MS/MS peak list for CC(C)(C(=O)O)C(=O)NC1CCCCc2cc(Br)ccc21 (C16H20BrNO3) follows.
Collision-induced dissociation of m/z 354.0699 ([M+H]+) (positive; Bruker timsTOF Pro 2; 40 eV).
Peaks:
Major, above 30% of base peak: 129.070 [C10H9+] / 144.094 [C11H12+] | Moderate, 5-30%: 86.061 [C4H8NO+] / 114.056 [C5H8NO2+] / 143.087 [C11H11+] / 223.012 [C11H12Br+] | Minor, below 5%: 87.044 [C4H7O2+] / 128.063 [C10H8+]
